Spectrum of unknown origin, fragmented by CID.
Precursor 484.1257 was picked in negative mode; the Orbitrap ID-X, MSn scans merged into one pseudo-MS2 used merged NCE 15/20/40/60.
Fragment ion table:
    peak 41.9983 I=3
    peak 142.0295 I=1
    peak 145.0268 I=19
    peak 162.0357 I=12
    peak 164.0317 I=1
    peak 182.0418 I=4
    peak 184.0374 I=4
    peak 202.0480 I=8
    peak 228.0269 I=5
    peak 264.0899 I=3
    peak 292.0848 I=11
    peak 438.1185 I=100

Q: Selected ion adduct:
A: [M+HCOO]-
Q: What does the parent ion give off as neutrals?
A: CH2O2 (formic acid from the adduct) to 438.1185
Q: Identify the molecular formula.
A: C21H21ClF3N3O2
Q: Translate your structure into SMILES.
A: c1cc(C(=O)NCC(=O)NC2CCN(Cc3ccc(Cl)cc3)C2)cc(C(F)(F)F)c1
Q: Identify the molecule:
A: CCR2 antagonist 4
